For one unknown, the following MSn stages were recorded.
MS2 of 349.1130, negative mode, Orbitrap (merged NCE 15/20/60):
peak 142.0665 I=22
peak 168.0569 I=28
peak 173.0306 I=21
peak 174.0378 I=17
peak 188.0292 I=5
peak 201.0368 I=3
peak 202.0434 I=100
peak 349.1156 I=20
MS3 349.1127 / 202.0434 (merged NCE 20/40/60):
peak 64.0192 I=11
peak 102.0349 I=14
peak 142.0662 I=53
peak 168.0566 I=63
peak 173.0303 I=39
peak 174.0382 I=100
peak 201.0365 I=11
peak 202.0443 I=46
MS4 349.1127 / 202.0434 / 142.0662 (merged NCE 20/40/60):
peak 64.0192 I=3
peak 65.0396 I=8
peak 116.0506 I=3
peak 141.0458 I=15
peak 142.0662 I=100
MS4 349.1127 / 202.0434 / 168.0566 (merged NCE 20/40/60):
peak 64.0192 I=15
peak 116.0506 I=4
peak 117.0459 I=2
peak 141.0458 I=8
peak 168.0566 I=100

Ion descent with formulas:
C19H17N4OS-, minus C9H9NO gives C10H8N3S-, minus N2S gives C10H8N-
C19H17N4OS-, minus C9H9NO gives C10H8N3S-, minus H2S gives C10H6N3-
{"adduct": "[M-H]-", "formula": "C19H18N4OS", "smiles": "Cc1ccc(CNC(=O)CSc2ccc(-c3ccncc3)nn2)cc1"}
